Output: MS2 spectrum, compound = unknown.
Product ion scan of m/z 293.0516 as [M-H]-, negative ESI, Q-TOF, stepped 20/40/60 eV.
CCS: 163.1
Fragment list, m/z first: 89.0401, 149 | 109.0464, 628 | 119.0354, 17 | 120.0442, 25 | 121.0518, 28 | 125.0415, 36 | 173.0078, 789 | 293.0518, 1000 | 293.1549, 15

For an [M-H]- ion, the uncharged species has mass 293.0516 + 1.0073 = 294.0589 Da.
Taking C12H11FN4O2S from the 61 candidates at 10 ppm (+0.7 ppm error, RDBE 9).
Interpretation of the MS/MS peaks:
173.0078 C7H6FO2S-, loss of C5H4N4
109.0464 C7H6F-, loss of C5H4N4O2S
89.0401 C7H5-, loss of C5H5FN4O2S
Suggested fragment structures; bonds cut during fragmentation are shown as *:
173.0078 *S(=O)(=O)c1ccc(C)c(F)c1
109.0464 *c1ccc(C)c(F)c1
89.0401 *c1ccc(C)c(*)c1
The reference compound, Cc1ccc(S(=O)(=O)Nc2[nH]nc(C)c2C#N)cc1F, has the formula C12H11FN4O2S.
